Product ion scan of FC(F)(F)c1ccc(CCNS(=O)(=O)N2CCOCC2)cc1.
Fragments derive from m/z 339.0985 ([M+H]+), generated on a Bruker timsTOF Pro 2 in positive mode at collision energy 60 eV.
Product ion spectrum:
strong (>30%): 133.0452 [C9H6F+]
medium (5-30%): 153.0514 [C9H7F2+] 127.0359 [C7H5F2+] 88.0765 [C4H10NO+] 86.0608 [C4H8NO+]
weak (<5%): 159.0424 [C8H6F3+] 151.0357 [C9H5F2+] 141.0515 [C8H7F2+] 109.0454 104.0621 [C8H8+] 84.0449 [C4H6NO+] 70.0660 [C4H8N+]
CCS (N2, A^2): 161.8
